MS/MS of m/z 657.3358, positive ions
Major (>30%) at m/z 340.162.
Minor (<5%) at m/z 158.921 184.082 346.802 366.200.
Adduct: [2M+Na]+
Formula: C17H23N3O3
Precursor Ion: C34H46N6NaO6+
Instrument: Bruker timsTOF Pro 2
Collision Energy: 40 eV
Ccs: 274.1
